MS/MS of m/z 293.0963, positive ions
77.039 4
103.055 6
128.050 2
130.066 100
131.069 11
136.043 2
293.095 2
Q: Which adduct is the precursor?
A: [M+H]+
Q: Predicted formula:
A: C14H16N2O3S
Q: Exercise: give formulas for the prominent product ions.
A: 130.066 C9H8N+, 77.039 C6H5+
Q: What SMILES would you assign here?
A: O=C(Cc1c[nH]c2ccccc12)N1CCS(=O)(=O)CC1
Q: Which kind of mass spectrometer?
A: Bruker timsTOF Pro 2
Q: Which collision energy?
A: 20/40/60 eV combined
Q: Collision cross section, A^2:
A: 168.1
